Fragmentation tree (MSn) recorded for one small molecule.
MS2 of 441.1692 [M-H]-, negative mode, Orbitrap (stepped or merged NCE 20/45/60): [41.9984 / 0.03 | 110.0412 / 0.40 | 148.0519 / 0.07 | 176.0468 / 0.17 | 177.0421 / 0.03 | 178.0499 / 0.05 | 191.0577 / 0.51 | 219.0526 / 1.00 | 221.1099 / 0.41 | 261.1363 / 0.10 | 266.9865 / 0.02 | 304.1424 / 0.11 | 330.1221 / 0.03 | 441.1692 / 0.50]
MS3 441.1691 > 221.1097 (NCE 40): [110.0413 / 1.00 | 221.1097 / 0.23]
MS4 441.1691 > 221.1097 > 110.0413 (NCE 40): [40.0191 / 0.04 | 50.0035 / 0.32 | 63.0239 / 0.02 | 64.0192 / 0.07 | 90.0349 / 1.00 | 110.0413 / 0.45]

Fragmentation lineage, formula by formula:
C21H22FN6O4- -(C9H8N4O3)-> C12H14FN2O- -(C6H9NO)-> C6H5FN-
{"formula": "C21H23FN6O4", "smiles": "Cn1c(=O)[nH]c(=O)c2[nH]c(CCC(=O)N3CCC(C(=O)Nc4cccc(F)c4)CC3)nc21"}
